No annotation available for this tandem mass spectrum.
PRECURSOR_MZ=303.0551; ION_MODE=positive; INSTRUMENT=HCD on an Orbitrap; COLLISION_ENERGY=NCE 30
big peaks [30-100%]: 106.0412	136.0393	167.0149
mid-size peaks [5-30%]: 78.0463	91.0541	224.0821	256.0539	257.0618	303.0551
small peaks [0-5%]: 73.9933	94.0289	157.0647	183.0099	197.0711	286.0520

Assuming [M+H]+, subtracting the adduct gives 303.0551 - 1.0073 = 302.0478 Da for the neutral.
32 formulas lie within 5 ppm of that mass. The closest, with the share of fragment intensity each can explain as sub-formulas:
C13H10N4O3S +1.5 ppm, 100%
C10H11FN4O4S -2.3 ppm, 81%
C12H12ClFN2O4 +2.8 ppm, 96%
C11H12FN2O5P +3.4 ppm, 96%
Of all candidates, C13H10N4O3S explains the product ions best (+1.5 ppm, RDBE 11).
Fragments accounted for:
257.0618 C13H11N3OS+, loss of a nitro radical (NO2)
256.0539 C13H10N3OS+, loss of HNO2
167.0149 C6H5N3OS+, loss of C7H6NO2
136.0393 C7H6NO2+, loss of C6H5N3OS
106.0412 C7H6O+, loss of C6H5N4O2S
91.0541 C7H7+, loss of C6H4N4O3S; benzyl/tropylium
78.0463 C6H6+, loss of C7H5N4O3S
Fragment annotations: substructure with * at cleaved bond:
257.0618 *c1ccc(CSc2n[nH]c(-c3ccco3)n2)cc1
256.0539 *c1ccc(CSc2n[nH]c(-c3ccco3)n2)cc1
167.0149 *Sc1n[nH]c(-c2ccco2)n1
136.0393 *Cc1ccc([N+](=O)[O-])cc1
Pretty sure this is O=[N+]([O-])c1ccc(CSc2n[nH]c(-c3ccco3)n2)cc1 - formula checks out as C13H10N4O3S.
